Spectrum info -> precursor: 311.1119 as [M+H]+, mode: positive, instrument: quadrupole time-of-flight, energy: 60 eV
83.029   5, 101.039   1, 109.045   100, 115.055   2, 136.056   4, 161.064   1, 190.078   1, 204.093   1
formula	C14H13F3N4O
smiles	O=C(C(F)F)N1CCn2c(Cc3ccccc3F)nnc2C1
name	2,2-difluoro-1-{3-[(2-fluorophenyl)methyl]-5H,6H,7H,8H-[1,2,4]triazolo[4,3-a]pyrazin-7-yl}ethan-1-one
